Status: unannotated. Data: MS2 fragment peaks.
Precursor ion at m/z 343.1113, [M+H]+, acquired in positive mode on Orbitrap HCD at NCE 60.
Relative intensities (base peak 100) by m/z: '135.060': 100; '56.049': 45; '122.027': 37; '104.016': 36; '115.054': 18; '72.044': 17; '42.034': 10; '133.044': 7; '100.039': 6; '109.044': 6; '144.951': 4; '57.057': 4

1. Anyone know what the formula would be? C15H19FN2O4S
2. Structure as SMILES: CC(=O)NCC(=O)N1CCC(c2ccccc2F)S(=O)(=O)CC1
